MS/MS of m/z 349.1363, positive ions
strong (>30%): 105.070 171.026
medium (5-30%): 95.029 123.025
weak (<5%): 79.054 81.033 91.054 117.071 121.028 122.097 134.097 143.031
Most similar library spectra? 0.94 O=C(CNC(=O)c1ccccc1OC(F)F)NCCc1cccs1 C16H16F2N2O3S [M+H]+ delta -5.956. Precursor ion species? [M+H]+. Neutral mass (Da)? 348.1285. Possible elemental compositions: C18H18F2N2O3 (+1.4 ppm), C18H21FN2O2S (-5.0 ppm), C11H24O12 (+6.5 ppm); 84 CHNOPSFCl formulas within 10 ppm. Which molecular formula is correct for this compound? C18H18F2N2O3. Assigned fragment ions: 171.026 C8H5F2O2+; 105.070 C8H9+; 95.029 C6H4F+. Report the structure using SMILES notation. O=C(CNC(=O)c1ccccc1OC(F)F)NCCc1ccccc1. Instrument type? Bruker timsTOF Pro 2. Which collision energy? 40 eV. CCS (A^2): 179.2.
